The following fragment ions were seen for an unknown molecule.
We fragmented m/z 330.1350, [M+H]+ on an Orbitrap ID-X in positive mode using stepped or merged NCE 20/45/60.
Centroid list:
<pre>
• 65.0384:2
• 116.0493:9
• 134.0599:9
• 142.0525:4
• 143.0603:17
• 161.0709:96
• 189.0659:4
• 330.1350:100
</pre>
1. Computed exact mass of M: 329.1277
2. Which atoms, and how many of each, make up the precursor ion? C19H16N5O+
3. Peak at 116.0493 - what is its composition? C8H6N+
4. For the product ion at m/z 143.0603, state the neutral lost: C10H9N3O
5. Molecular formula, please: C19H15N5O
6. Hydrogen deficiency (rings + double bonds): 15
7. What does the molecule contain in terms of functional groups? amide, benzene ring, pyridine, imidazole
8. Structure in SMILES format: O=C(c1cc(-n2cccc2)ccn1)N1CCn2c1nc1ccccc12
